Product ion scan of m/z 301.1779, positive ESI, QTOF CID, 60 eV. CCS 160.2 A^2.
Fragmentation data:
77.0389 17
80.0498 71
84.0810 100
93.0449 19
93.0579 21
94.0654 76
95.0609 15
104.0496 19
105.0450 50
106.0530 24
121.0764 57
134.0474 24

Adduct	[M+H]+
Formula	C15H20N6O
Groups	amide, piperidine, pyrazole
Smiles	n1(C)cc(C2CC2C(=O)N2CCCC(n3ccnn3)C2)cn1
Name	rac-1-[(1R,2R)-2-(1-methyl-1H-pyrazol-4-yl)cyclopropanecarbonyl]-3-(1H-1,2,3-triazol-1-yl)piperidine
